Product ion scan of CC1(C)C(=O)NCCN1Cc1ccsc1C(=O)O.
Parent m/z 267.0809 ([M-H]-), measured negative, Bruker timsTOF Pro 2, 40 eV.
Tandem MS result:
strong (>30%): 82.9960 [C4H3S-] 223.0915 [C11H15N2OS-] 86.0615 [C4H8NO-]
medium (5-30%): 111.0146 [C5H5NS-] 152.0536 [C8H10NS-] 164.0171 [C8H6NOS-] 84.0453 [C4H6NO-] 124.0658 [C6H8N2O-] 139.0880 [C7H11N2O-] 110.0597 [C6H8NO-] 124.0237 [C6H6NS-] 109.0402 [C5H5N2O-]
weak (<5%): 140.0176 [C6H6NOS-] 137.0319 [C7H7NS-] 90.0341 112.0242 [C5H6NS-] 180.0486 [C9H10NOS-] 148.0646 78.0349 [C5H4N-] 111.0568 [C5H7N2O-]
